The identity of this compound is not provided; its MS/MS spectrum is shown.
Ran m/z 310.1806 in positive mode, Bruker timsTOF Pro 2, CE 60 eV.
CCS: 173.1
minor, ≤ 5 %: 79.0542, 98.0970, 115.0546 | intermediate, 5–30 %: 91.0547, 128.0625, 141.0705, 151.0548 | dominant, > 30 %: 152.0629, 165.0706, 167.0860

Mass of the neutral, [M+H]+ basis: 310.1806 - 1.0073 = 309.1733 Da
Formula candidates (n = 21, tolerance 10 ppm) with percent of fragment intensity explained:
C11H25FN5O2P +1.1 ppm, 60%
C20H23NO2 +1.4 ppm, 100%
C10H21F2N7O2 +2.7 ppm, 26%
Final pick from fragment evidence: C20H23NO2, at +1.4 ppm, RDBE 10.
With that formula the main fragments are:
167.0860 C13H11+, loss of C7H13NO2
165.0706 C13H9+, loss of C7H15NO2
98.0970 C6H12N+, loss of C14H12O2
91.0547 C7H7+, loss of C13H17NO2; benzyl/tropylium
Bond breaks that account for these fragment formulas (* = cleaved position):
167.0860 *C(c1ccccc1)c1ccccc1
165.0706 *C(c1ccccc1)c1ccccc1
98.0970 *C1CCCN(*)CC1
Answer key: 1-(4-hydroxyazepan-1-yl)-2,2-diphenylethan-1-one (C20H23NO2); SMILES O=C(C(c1ccccc1)c1ccccc1)N1CCCC(O)CC1
